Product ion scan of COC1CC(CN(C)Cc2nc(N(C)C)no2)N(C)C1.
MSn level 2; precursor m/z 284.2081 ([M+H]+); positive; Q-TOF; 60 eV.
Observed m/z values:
- 80.0503 : 33 (C5H6N+)
- 81.0583 : 35 (C5H7N+)
- 82.0661 : 100 (C5H8N+)
- 84.0812 : 23 (C5H10N+)
- 94.0659 : 31 (C6H8N+)
- 96.0817 : 75 (C6H10N+)
- 114.0919 : 18 (C6H12NO+)
- 128.1079 : 60 (C7H14NO+)
Collision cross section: 160.4
